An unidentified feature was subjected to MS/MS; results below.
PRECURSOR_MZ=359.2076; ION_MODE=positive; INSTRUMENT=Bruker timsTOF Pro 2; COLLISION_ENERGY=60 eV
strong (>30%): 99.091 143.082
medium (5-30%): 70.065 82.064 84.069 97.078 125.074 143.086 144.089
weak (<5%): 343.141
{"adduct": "[M+H]+", "formula": "C19H26N4O3", "smiles": "CC(C)(C)OC(=O)N1CCN(Cc2nnc(Cc3ccccc3)o2)CC1"}
